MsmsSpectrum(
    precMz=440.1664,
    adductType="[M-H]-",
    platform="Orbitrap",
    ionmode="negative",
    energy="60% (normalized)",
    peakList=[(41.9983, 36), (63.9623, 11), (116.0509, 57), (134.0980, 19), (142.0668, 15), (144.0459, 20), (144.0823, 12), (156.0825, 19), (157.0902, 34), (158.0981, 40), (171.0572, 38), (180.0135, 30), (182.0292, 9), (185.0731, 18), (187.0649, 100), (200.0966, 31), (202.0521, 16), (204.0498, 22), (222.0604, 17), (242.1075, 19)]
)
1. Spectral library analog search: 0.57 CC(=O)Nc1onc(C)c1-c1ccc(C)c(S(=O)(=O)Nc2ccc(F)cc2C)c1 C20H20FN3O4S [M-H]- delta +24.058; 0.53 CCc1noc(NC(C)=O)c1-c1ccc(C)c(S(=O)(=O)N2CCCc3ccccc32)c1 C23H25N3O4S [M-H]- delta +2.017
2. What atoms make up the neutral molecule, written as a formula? C23H27N3O4S
3. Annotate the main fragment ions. 158.0981 C11H12N-, 116.0509 C8H6N-, 41.9983 CNO-
4. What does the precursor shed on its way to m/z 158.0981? C12H14N2O4S
5. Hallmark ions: 41.9983 = cyanate
6. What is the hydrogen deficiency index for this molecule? 12
7. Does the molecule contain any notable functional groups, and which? amide, aniline nitrogen, sulfonamide, benzene ring
8. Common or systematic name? N-(3-ETHYL-4-{4-METHYL-3-[(2,4,6-TRIMETHYLPHENYL)SULFAMOYL]PHENYL}-1,2-OXAZOL-5-YL)ACETAMIDE
9. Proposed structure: CCc1noc(NC(C)=O)c1-c1ccc(C)c(S(=O)(=O)Nc2c(C)cc(C)cc2C)c1
